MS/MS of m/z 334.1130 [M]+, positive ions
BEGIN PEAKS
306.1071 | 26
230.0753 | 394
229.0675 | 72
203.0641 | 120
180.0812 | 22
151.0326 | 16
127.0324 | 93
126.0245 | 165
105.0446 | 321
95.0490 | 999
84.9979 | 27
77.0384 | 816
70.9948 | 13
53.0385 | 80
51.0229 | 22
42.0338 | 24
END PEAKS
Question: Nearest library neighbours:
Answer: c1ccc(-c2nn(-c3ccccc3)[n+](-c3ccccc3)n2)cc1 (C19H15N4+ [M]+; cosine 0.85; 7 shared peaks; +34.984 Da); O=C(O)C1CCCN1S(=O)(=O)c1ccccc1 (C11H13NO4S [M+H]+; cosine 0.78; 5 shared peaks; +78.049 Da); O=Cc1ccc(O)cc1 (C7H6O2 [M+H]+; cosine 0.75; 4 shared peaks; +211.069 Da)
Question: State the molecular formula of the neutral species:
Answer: C18H16N5S+
Question: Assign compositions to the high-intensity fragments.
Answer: 77.0384 C6H5+
Question: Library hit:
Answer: Thiazolyl Blue cation
Question: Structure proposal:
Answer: c1(-c2ccccc2)nn(-c2ccccc2)[n+](-c2nc(C)c(C)s2)n1
Question: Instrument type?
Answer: Orbitrap ID-X
Question: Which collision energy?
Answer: NCE 30
